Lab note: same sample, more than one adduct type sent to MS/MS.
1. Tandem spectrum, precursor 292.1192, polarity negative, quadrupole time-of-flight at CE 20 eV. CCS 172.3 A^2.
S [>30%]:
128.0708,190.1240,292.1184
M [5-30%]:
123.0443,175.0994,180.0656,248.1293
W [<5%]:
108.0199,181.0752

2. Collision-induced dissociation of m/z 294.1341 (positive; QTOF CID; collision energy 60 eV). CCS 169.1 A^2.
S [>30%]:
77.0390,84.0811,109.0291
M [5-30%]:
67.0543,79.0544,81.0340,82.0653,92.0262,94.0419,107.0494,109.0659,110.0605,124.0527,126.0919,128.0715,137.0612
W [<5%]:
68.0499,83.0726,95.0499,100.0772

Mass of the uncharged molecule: 293.1265 from 292.1192 as [M-H]-; 293.1268 from 294.1341 as [M+H]+.
{"formula": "C15H19NO5", "fragments": "from the [M-H]- precursor, 248.1293 C14H18NO3-; 190.1240 C12H16NO-; 180.0656 C9H10NO3-; 128.0708 C6H10NO2-; 123.0443 C7H7O2-", "smiles": "COc1ccc(OCC(=O)N2CCCC(C(=O)O)C2)cc1"}
